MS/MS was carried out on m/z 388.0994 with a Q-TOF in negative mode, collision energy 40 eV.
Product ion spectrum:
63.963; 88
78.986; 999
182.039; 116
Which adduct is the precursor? [M+HCOO]-
Neutral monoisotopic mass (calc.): 343.1009
Anyone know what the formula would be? C16H22ClNO3S
Can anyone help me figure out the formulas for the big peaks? 182.039 C9H9ClNO-; 78.986 CH3O2S-; 63.963 O2S-
Anyone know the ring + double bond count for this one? 6
Enter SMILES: CS(=O)(=O)C1CCCCC1NC(=O)CCc1ccc(Cl)cc1
